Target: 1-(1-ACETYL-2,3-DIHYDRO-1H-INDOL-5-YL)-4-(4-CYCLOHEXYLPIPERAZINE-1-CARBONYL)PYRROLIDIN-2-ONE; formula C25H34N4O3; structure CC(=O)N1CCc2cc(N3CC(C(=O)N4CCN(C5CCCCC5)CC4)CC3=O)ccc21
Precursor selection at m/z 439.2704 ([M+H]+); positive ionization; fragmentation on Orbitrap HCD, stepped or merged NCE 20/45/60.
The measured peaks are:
```text
55.0540, 11
83.0852, 4
85.0757, 2
120.0806, 2
141.1020, 3
147.0916, 11
169.0969, 13
189.1020, 100
223.1804, 5
251.1752, 25
357.1914, 3
439.2699, 74
```
